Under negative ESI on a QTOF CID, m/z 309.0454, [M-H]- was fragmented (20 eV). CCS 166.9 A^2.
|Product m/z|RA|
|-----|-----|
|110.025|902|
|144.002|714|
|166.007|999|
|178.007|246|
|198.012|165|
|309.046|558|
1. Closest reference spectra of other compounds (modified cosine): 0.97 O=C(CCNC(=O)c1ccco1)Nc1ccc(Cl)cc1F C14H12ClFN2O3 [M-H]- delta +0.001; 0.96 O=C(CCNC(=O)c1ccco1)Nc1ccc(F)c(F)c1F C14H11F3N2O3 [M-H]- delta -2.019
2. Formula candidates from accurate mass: C8H15F4N2O2PS (-0.4 ppm), C14H12ClFN2O3 (+2.0 ppm), C17H8F2N2O2 (-8.7 ppm), C10H13F6O2P (-9.9 ppm); 83 CHNOPSFCl formulas within 10 ppm
3. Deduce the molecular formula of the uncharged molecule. C14H12ClFN2O3
4. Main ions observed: 198.012 C9H6ClFNO-, 178.007 C9H5ClNO-, 166.007 C8H5ClNO-, 144.002 C6H4ClFN-, 110.025 C5H4NO2-
5. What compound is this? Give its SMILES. C(CNC(=O)c1ccco1)C(=O)Nc1cccc(Cl)c1F
6. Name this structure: N-(3-chloro-2-fluorophenyl)-3-[(furan-2-yl)formamido]propanamide
